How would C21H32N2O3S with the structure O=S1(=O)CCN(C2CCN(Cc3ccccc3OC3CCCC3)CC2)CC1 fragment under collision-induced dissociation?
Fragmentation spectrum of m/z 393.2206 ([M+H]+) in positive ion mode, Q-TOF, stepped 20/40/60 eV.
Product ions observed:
moderate (5-30%) at m/z 77.040 / 79.055 / 175.113 / 258.186.
intense (30-100%) at m/z 107.050 / 393.221.
Ion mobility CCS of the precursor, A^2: 199.1
